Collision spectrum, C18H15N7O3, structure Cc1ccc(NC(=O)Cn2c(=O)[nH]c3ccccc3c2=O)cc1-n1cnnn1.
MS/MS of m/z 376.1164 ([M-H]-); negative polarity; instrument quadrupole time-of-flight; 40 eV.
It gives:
intense, >30%: 146.072 / 157.041 [C9H5N2O-] | moderate, 5-30%: 104.050 [C7H6N-] / 131.049 [C9H7O-] / 161.035 [C8H5N2O2-] / 172.051 [C9H6N3O-] / 175.051 [C9H7N2O2-] / 201.031 [C10H5N2O3-] / 286.111 | faint, <5%: 92.051 / 132.046 [C8H6NO-] / 147.056 [C8H7N2O-] / 156.056 / 244.076 / 304.121 / 330.102
CCS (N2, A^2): 191.4
